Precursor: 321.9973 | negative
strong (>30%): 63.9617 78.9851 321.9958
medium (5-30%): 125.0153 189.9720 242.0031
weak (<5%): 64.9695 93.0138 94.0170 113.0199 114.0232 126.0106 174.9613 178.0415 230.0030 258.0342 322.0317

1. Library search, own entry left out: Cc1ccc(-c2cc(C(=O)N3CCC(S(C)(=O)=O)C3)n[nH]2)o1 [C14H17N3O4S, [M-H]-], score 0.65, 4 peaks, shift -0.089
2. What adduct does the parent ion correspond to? [M-H]-
3. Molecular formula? C11H14ClNO4S2
4. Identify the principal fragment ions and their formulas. 258.0342 C11H13ClNO2S-, 242.0031 C10H9ClNO2S-, 189.9720 C6H5ClNO2S-, 78.9851 CH3O2S-, 63.9617 O2S-
5. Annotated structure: CC1(NS(=O)(=O)c2ccc(Cl)cc2)CCS(=O)(=O)C1
6. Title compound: 4-chloro-N-(3-methyl-1,1-dioxothiolan-3-yl)benzenesulfonamide
7. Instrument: Orbitrap ID-X
8. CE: stepped or merged NCE 20/30/60
